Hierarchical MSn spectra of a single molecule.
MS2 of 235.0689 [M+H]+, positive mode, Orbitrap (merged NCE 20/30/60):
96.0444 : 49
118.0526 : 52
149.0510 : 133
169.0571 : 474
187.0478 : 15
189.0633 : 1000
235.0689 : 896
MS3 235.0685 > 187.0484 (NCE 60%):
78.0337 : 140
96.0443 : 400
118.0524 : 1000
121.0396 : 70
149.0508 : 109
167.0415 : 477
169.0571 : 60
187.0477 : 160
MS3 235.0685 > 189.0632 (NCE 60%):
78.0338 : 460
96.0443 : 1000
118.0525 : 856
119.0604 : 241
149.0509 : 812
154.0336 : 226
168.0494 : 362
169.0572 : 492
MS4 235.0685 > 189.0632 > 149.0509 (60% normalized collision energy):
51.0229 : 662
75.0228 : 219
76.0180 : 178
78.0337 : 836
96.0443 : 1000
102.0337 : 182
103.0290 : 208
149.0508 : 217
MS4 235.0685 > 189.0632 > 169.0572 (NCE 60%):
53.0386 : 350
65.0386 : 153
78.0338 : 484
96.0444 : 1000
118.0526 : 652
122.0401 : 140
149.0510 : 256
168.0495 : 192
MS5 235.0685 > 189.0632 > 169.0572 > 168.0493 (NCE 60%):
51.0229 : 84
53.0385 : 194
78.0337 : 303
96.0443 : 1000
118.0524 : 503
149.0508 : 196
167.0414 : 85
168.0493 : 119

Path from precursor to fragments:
C9H10F3N2O2+ -(CH4O2)-> C8H6F3N2+
C9H10F3N2O2+ -(CH2O2)-> C8H8F3N2+ -(F2H2)-> C8H6FN2+
C9H10F3N2O2+ -(CH2O2)-> C8H8F3N2+ -(FH)-> C8H7F2N2+ -(H)-> C8H6F2N2+
Deduce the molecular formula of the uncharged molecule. C9H9F3N2O2. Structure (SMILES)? C1CCC(C(=O)O)c2nc(C(F)(F)F)cn21. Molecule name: 2-(trifluoromethyl)-5H,6H,7H,8H-imidazo[1,2-a]pyridine-8-carboxylic acid.
